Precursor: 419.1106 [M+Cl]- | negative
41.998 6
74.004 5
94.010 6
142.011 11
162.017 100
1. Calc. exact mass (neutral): 384.1409
2. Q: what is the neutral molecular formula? C17H19F3N4O3
3. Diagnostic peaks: 41.998 = cyanate
4. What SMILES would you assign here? CC1Cc2c(C(=O)NCCOc3ncccc3C(F)(F)F)n[nH]c2C(C)O1
5. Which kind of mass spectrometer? Orbitrap ID-X, MSn scans merged into one pseudo-MS2
6. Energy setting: merged NCE 15/20/40/60
